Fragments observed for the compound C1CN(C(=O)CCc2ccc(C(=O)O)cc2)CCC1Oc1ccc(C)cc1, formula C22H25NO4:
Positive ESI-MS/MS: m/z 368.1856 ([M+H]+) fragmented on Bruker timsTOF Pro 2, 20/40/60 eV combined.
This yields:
84.082 100
103.055 9
105.070 18
107.050 6
131.050 16
135.044 10
149.060 19
192.139 23
260.129 52
368.186 63
